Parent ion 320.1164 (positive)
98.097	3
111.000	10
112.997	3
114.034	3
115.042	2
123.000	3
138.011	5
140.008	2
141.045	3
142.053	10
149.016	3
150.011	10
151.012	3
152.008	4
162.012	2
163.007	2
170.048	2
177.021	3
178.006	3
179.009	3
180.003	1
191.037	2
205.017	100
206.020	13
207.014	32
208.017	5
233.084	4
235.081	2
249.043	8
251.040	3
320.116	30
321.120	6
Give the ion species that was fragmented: [M+H]+
Formulas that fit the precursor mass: C16H18ClN3O2 (+1.2 ppm), C12H19FN3O4P (-1.9 ppm), C8H16F3N5O5 (-3.9 ppm), C9H23ClFN5S2 (+7.5 ppm), C11H20F3NO4S (+8.2 ppm); 55 CHNOPSFCl formulas within 10 ppm
Suggest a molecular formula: C16H18ClN3O2
What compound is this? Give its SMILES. CC1(C)CN(C(=O)c2cnn(-c3cccc(Cl)c3)c2)CCO1
Known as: 4-[1-(3-chlorophenyl)-1H-pyrazole-4-carbonyl]-2,2-dimethylmorpholine
Instrument: Bruker timsTOF Pro 2
Energy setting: 20/40/60 eV combined
Collision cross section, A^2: 178.7
